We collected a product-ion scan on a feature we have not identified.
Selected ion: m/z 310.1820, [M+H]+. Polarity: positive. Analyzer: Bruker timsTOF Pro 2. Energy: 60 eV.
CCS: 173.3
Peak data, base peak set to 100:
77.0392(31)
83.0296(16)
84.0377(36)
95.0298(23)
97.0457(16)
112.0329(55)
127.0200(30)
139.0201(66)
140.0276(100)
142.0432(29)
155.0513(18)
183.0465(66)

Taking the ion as [M+H]+, the neutral mass is 310.1820 - 1.0073 = 309.1747 Da.
Of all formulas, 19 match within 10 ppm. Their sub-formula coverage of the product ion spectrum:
C14H25F2NO4 -1.4 ppm, 97%
C17H24FNO3 +2.3 ppm, 100%
C12H25ClFN5O +5.0 ppm, 89%
Looks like C17H24FNO3 is the answer: fragments fit, +2.3 ppm, RDBE 6.
Explaining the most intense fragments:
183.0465 C9H8FO3+, loss of C8H17N
155.0513 C8H8FO2+, loss of C9H17NO
142.0432 C7H7FO2+, loss of C10H18NO
140.0276 C7H5FO2+, loss of C10H20NO
139.0201 C7H4FO2+, loss of C10H21NO
112.0329 C6H5FO+, loss of C11H20NO2
97.0457 C6H6F+, loss of C11H19NO3
95.0298 C6H4F+, loss of C11H21NO3
Final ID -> COc1cc(F)c(C(=O)N(CC2CC2C)C(C)C)cc1OC | C17H24FNO3
Stereochemistry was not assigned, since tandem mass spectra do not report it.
